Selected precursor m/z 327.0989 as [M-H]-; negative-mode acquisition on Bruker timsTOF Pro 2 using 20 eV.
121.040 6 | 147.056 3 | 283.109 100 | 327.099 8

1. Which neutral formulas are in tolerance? C17H16N2O5 (+0.8 ppm), C13H20F3O4P (+3.2 ppm), C12H17ClN6O3 (+3.4 ppm), C13H23F2O3PS (-3.6 ppm), C11H17N6O4P (+3.9 ppm); 69 CHNOPSFCl formulas within 10 ppm
2. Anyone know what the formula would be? C17H16N2O5
3. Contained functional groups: carboxylic acid, amide, methoxy, benzene ring, pyridine
4. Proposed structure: COc1cccc2c1OCC(NC(=O)c1ccc(C(=O)O)nc1)C2
